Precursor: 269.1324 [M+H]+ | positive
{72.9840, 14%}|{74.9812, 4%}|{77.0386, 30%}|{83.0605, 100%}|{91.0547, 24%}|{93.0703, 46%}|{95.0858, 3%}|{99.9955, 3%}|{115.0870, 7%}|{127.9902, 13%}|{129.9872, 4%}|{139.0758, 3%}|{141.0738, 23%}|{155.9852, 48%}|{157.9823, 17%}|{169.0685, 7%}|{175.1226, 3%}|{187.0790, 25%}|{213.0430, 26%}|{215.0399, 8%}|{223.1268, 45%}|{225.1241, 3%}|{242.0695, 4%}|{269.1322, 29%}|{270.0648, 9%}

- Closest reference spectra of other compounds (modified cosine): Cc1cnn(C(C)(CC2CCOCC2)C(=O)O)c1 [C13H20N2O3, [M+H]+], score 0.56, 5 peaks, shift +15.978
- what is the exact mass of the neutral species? 268.1245
- Anyone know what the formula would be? C13H20N2O2S
- Key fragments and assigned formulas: 223.1268 C12H19N2S+, 187.0790 C9H15O2S+, 169.0685 C9H13OS+, 141.0738 C8H13S+, 93.0703 C7H9+, 91.0547 C7H7+, 83.0605 C4H7N2+, 77.0386 C6H5+
- Report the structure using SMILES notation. CSCC1CCC(C(=O)O)(n2cc(C)cn2)CC1
- Which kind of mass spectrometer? Bruker timsTOF Pro 2
- CE: 20/40/60 eV combined
- Collision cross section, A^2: 162.8
